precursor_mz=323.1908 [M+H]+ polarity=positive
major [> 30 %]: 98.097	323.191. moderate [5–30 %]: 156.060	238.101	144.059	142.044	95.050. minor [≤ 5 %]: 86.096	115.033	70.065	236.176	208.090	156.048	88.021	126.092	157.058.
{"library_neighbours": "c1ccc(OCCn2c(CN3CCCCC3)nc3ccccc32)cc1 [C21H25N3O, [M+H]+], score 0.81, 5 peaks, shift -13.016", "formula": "C16H26N4OS", "diagnostic_ions": "70.065 = pyrrolinium (proline/pyrrolidine immonium)", "smiles": "CCc1nsc(N2CC3COCC3(CN3CCCCC3)C2)n1", "instrument": "Bruker timsTOF Pro 2", "collision_energy": "40 eV", "ccs": "171.8"}
